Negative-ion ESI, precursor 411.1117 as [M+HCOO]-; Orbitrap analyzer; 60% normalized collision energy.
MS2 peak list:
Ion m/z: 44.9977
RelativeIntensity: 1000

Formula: C21H19ClN2O2
Smiles: O=C(NCC1(C(O)c2ccccc2)CC1)c1cc(Cl)cc2cccnc12
Name: 6-chloro-N-({1-[hydroxy(phenyl)methyl]cyclopropyl}methyl)quinoline-8-carboxamide
